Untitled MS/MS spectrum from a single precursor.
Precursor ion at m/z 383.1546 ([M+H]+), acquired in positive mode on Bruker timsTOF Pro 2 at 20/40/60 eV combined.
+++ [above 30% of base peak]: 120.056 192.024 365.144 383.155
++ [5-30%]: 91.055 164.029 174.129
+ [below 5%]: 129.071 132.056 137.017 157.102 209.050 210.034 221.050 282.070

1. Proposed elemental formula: C20H22N4O2S
2. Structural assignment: C1CCC(CO)(c2ccccc2)CN1C(=O)c1csc(-c2cnn(C)c2)n1
